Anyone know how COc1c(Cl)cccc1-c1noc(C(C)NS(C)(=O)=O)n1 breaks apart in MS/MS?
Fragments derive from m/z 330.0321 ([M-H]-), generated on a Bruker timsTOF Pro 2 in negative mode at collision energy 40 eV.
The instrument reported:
Ion m/z: 77.979 78.986 104.989 120.012
Relative: 5 15 10 100
